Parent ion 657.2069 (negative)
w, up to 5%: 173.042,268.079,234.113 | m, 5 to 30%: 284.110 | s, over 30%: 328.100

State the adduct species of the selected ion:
[2M-H]-
State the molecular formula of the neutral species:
C15H17F2NO5
Fragment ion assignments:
328.100 C15H16F2NO5-, 173.042 C8H7F2O2-
Please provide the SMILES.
COc1cc(C(=O)N2CCC(C(=O)O)CC2)ccc1OC(F)F
Instrument:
Bruker timsTOF Pro 2
CE:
20/40/60 eV combined
CCS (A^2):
244.9
